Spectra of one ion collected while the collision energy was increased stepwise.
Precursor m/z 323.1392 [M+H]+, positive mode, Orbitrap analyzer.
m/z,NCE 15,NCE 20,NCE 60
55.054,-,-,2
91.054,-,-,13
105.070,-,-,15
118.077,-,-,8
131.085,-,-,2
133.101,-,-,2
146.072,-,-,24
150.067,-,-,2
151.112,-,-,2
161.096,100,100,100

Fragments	161.096 C11H13O+; 146.072 C10H10O+; 91.054 C7H7+
Formula	C19H18N2O3
Smiles	CC(C)(C)c1ccc(C(=O)NN2C(=O)c3ccccc3C2=O)cc1
Name	4-tert-butyl-N-(1,3-dioxo-1,3-dihydro-2H-isoindol-2-yl)benzamide
